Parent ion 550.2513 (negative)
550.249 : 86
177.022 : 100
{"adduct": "[M-H]-", "formula": "C31H39Cl2N5", "fragments": "177.022 C9H6ClN2-", "smiles": "CN(CCCCCCNc1ccnc2cc(Cl)ccc12)CCCCCCNc1ccnc2cc(Cl)ccc12", "instrument": "Orbitrap ID-X, MSn scans merged into one pseudo-MS2", "collision_energy": "NCE 20/40/60 merged"}
